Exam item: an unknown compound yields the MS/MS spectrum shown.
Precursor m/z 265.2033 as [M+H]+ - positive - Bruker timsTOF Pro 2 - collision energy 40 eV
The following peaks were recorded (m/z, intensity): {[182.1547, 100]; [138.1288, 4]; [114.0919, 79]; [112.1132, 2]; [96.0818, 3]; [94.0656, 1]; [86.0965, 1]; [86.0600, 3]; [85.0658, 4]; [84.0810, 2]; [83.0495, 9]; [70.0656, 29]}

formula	C14H24N4O
smiles	Cn1cnnc1CN(CC1CCCO1)C1CCCC1
